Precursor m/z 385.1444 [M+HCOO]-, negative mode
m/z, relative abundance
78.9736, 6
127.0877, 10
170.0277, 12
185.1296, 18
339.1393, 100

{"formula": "C16H24N2O4S", "groups": "amide; alcohol; sulfonamide; benzene ring; piperidine", "smiles": "O=C(NCCCO)C1CCN(S(=O)(=O)Cc2ccccc2)CC1", "name": "N-(3-hydroxypropyl)-1-phenylmethanesulfonylpiperidine-4-carboxamide", "instrument": "Bruker timsTOF Pro 2", "collision_energy": "stepped 20/40/60 eV", "ccs": "186.6"}
